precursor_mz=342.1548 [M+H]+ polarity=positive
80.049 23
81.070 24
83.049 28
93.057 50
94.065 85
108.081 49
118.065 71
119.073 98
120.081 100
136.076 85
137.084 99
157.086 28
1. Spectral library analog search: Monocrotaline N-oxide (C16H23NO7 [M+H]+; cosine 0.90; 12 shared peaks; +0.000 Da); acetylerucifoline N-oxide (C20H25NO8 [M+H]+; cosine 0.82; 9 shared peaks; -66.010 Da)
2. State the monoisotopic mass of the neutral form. 341.1475
3. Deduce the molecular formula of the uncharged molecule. C16H23NO7
4. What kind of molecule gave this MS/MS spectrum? Pyrrolizines
5. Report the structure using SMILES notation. CC1C(=O)OCC2=CC[N+]3([O-])CCC(OC(=O)C(C)(O)C1(C)O)C23
6. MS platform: Orbitrap ID-X
7. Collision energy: 60% (normalized)
